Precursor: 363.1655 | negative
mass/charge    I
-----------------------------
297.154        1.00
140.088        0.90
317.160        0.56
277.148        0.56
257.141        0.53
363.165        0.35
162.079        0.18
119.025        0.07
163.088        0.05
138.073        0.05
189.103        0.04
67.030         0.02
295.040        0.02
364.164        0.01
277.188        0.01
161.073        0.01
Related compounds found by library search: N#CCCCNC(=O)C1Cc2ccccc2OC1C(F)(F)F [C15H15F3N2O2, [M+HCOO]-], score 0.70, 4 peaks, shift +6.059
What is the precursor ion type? [M+HCOO]-
Possible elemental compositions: C9H19FN10O2 (-1.1 ppm), C14H21F3N4O (+1.7 ppm), C13H26ClF3N2O (-4.0 ppm), C7H18F4N10 (+6.6 ppm); 27 CHNOPSFCl formulas within 10 ppm
Top-ranked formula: C14H21F3N4O
Label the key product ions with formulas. 317.160 C14H20F3N4O-, 297.154 C14H19F2N4O-, 140.088 C8H11FN-
Which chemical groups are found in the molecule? urea, pyrazole, trifluoromethyl
Annotation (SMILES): C1CCCC(NC(=O)NCCn2cccn2)C1CC(F)(F)F
MS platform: Bruker timsTOF Pro 2
CE: 20/40/60 eV combined
Collision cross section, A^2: 181.5
